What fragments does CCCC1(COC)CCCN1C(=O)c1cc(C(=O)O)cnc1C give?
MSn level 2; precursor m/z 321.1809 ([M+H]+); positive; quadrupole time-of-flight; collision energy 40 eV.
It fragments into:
30-100%: m/z 166.051 [C8H8NO3+] 164.035 [C8H6NO3+] 136.040 [C7H6NO2+]
5-30%: m/z 156.139 [C9H18NO+] 126.128 [C8H16N+] 124.112 [C8H14N+] 113.096 [C7H13O+] 108.045 [C6H6NO+]
CCS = 179.3
